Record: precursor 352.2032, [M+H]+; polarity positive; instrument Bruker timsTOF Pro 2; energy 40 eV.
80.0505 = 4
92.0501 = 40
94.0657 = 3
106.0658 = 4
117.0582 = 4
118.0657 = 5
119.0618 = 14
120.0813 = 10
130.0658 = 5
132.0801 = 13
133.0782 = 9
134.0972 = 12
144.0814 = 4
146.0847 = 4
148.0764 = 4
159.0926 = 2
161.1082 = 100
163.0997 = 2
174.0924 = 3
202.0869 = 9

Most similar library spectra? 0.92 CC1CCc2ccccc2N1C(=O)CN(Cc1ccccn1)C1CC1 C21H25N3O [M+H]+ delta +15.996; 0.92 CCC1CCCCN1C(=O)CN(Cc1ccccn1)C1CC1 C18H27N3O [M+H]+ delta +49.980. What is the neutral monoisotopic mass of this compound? 351.1947. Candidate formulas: C14H25N9S (+1.6 ppm), C12H27FN7O2P (+3.2 ppm), C21H25N3O2 (+3.5 ppm), C18H26F5N (-7.5 ppm); 30 CHNOPSFCl formulas within 10 ppm. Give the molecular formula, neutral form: C21H25N3O2. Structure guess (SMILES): COc1ccc2c(c1)CCCN2C(=O)CN(Cc1ccccn1)C1CC1. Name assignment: 2-{cyclopropyl[(pyridin-2-yl)methyl]amino}-1-(6-methoxy-1,2,3,4-tetrahydroquinolin-1-yl)ethan-1-one.
